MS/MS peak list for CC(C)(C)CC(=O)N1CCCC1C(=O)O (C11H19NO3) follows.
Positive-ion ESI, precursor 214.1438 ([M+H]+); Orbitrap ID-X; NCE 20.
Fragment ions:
**+++, 30-100%** 116.0703 [C5H10NO2+]
**++, 5-30%** 57.0696 [C4H9+], 70.0648 [C4H8N+], 71.0852 [C5H11+], 99.0801 [C6H11O+], 214.1439 [C11H20NO3+]
